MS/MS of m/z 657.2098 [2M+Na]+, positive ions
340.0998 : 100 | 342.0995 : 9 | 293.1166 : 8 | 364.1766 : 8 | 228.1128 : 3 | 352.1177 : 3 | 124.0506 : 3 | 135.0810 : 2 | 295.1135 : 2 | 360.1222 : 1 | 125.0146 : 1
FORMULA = C14H20FNO4S
GROUPS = alcohol; sulfonamide; benzene ring; pyrrolidine
SMILES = CC(C)Oc1ccc(S(=O)(=O)N2CC(F)CC2CO)cc1
NAME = [(2S,4S)-4-fluoro-1-[4-(propan-2-yloxy)benzenesulfonyl]pyrrolidin-2-yl]methanol
INSTRUMENT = Bruker timsTOF Pro 2
COLLISION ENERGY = stepped 20/40/60 eV
CCS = 258.3
